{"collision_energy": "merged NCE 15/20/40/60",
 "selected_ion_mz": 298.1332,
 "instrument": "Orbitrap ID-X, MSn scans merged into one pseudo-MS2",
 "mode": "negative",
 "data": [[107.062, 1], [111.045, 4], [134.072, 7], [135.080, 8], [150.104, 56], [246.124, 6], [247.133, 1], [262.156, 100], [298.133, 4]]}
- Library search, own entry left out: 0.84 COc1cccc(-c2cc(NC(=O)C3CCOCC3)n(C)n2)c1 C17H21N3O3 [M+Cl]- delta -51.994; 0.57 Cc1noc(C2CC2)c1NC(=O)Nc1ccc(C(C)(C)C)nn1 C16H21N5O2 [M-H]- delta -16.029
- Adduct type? [M+Cl]-
- Formula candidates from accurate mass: C7H21N9S (-1.0 ppm), C14H21N3O2 (+1.6 ppm), C11H22FN3O3 (-2.7 ppm), C12H26NO3P (-4.7 ppm), C9H22ClN7 (+4.9 ppm)
- Assigned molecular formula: C14H21N3O2
- Best-matching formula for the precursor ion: C14H21ClN3O2-
- Identify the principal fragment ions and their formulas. 262.156 C14H20N3O2-; 246.124 C13H16N3O2-; 150.104 C8H12N3-; 135.080 C7H9N3-; 134.072 C7H8N3-
- Structure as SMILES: CC(C)(C)c1ncc(NC(=O)C2CCOCC2)cn1
